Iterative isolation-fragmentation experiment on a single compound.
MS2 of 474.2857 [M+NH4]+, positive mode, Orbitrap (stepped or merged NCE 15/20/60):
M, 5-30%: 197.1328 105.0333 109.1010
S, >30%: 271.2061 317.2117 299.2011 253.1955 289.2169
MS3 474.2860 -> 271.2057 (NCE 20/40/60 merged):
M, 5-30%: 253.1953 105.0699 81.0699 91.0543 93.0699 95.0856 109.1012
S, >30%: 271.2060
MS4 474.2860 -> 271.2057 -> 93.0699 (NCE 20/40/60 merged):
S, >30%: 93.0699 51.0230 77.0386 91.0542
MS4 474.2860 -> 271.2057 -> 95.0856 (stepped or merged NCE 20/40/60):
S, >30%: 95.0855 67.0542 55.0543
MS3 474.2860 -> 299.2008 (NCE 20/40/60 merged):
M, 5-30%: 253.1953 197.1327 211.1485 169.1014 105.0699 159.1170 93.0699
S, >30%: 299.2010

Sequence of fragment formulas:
C27H40NO6+ -(C8H13NO5)-> C19H27O+ -(C12H18O)-> C7H9+
C27H40NO6+ -(C8H13NO5)-> C19H27O+ -(C12H16O)-> C7H11+
C27H40NO6+ -(C7H13NO4)-> C20H27O2+
FORMULA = C27H36O6
CLASS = Lipids and lipid-like molecules > Prenol lipids > Diterpenoids
SMILES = C=C1C(O)C(OC(=O)c2ccccc2)C2C(C)(C(=O)O)CCCC2(C)C1CCC(C)=CCO
REPORTED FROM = Scoparia dulcis
